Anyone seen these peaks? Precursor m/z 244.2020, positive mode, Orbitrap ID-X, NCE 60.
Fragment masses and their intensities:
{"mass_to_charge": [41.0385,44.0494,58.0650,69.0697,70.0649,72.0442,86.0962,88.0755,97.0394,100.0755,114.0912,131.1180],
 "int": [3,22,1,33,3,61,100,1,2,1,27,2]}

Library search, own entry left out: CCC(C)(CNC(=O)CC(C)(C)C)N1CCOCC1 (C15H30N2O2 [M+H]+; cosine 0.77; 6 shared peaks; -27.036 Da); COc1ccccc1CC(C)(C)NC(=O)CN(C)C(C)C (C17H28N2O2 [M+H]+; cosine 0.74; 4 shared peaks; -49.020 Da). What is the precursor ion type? [M+H]+. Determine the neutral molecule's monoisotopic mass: 243.1947. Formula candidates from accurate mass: C12H25N3O2 (+0.2 ppm). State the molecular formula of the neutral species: C12H25N3O2. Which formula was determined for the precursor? C12H26N3O2+. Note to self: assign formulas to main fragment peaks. 86.0962 C5H12N+, 72.0442 C3H6NO+, 69.0697 C5H9+. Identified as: (2S,3S)-2-Amino-3-methyl-N-(2-morpholinoethyl)pentanamide. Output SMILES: CCC(C)C(N)C(=O)NCCN1CCOCC1.
